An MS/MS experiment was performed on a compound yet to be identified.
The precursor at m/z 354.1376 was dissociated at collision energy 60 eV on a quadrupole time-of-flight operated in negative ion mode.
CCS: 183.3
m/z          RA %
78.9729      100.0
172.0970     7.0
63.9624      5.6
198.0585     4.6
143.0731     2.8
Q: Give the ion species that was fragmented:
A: [M-H]-
Q: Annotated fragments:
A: 198.0585 C9H12NO2S-, 172.0970 C8H14NO3-, 78.9729 HNO2S-, 63.9624 O2S-
Q: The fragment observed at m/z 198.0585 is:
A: C9H12NO2S-
Q: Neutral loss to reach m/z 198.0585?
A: C8H12O3
Q: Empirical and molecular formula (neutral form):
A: C17H25NO5S
Q: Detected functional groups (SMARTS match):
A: carboxylic acid, sulfonamide, benzene ring
Q: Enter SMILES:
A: C(CNS(=O)(=O)Cc1ccc(C)c(C)c1)(C(=O)O)C1CCOCC1
